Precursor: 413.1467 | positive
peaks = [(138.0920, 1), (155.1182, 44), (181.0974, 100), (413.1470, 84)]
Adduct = [M+H]+
Formula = C15H23F3N4O4S
Precursor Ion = C15H24F3N4O4S+
Fragments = 181.0974 C9H13N2O2+, 155.1182 C8H15N2O+
Groups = lactam; sulfonamide; urea; piperidine; pyrrolidine; trifluoromethyl
Smiles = C(=O)(NC1CCN(S(=O)(=O)C(F)(F)F)CC1)N1CCC(N2CCCC2=O)C1
Instrument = Bruker timsTOF Pro 2
Collision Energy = 20 eV
Ccs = 271.2
